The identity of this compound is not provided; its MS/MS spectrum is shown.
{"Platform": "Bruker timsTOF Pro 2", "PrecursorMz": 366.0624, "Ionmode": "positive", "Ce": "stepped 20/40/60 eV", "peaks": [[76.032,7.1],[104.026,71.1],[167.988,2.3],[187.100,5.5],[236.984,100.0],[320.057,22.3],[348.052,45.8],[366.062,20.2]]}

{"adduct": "[M+H]+", "formula": "C14H14F3NO5S", "smiles": "O=C(O)C1CCCN(C(=O)c2ccc(S(=O)(=O)C(F)(F)F)cc2)C1"}
